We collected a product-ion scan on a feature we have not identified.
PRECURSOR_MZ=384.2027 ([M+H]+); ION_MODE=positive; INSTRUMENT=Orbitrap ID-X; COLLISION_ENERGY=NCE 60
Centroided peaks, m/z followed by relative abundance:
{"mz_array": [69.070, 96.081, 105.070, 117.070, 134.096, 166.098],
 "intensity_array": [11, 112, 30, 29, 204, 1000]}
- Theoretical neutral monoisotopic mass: 383.1957
- What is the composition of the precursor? C20H26N5O3+
- Major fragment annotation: 166.098 C8H12N3O+, 134.096 C9H12N+
- Which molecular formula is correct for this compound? C20H25N5O3
- Calculate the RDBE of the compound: 11
- Translate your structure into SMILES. O=C(Cn1nc2n(c1=O)CCCCC2)NCC(=O)N1CCc2ccccc2C1
